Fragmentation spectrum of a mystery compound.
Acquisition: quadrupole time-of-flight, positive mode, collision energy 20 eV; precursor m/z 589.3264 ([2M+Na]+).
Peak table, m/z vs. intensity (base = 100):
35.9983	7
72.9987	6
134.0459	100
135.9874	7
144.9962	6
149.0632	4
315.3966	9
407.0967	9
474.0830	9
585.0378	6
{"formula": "C17H21N3O", "smiles": "Cc1c(C(=O)NCC2CCCc3ccccc32)cnn1C"}
